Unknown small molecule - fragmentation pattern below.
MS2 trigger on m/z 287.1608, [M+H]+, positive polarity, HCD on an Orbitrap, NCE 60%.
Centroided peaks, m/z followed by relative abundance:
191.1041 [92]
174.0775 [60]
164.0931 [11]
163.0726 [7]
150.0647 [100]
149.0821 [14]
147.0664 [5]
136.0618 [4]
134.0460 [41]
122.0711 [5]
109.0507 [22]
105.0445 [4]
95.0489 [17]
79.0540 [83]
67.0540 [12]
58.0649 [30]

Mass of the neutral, [M+H]+ basis: 287.1608 - 1.0073 = 286.1535 Da
How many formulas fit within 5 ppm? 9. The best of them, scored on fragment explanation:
C9H18F4N6 +2.2 ppm, 29%
C13H22N2O5 +2.3 ppm, 28%
C14H18N6O -2.4 ppm, 100%
C16H21F3O -3.2 ppm, 61%
Second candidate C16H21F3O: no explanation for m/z 174.0775. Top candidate C14H18N6O: C8H8N5+.
Result: C14H18N6O explains the most MS/MS signal at -2.4 ppm, RDBE 9.
Working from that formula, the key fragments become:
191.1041 C8H11N6+, loss of C6H8O
174.0775 C8H8N5+, loss of C6H11NO
150.0647 C5H6N6+, loss of C9H13O
134.0460 C5H4N5+, loss of C9H15NO
79.0540 C6H7+, loss of C8H12N6O
Annotated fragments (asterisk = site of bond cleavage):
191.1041 *n1cnc2c(NC3CC3)nc(N)nc21
174.0775 *c1nc(NC2CC2)c2ncn(*)c2n1
150.0647 *Nc1nc(N)nc2c1ncn2*
134.0460 *c1nc(N)nc2c1ncn2*
Based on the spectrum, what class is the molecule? Nucleoside and nucleotide analogues / Cyclopentyl nucleosides
Pretty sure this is abacavir, C14H18N6O, SMILES C1(Nc2nc(N)nc3c2ncn3C2C=CC(CO)C2)CC1.
